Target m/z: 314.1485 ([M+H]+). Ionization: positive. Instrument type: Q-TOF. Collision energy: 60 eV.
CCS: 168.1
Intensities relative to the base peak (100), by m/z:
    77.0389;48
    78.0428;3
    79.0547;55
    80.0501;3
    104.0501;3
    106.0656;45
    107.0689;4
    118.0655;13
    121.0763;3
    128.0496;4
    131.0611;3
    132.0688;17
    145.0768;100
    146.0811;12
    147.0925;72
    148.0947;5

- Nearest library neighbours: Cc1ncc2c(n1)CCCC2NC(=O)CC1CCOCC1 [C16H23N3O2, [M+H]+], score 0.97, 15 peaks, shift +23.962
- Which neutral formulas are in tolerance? C12H20ClN7O (-1.8 ppm), C15H18F3N3O (+3.3 ppm), C8H21FN7O3P (-4.9 ppm), C8H15F4N9 (+8.2 ppm); 35 CHNOPSFCl formulas within 10 ppm
- Elemental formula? C15H18F3N3O
- Canonical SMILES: C1(NC(=O)CC2(C(F)(F)F)CC2)CCCc2nc(C)ncc21
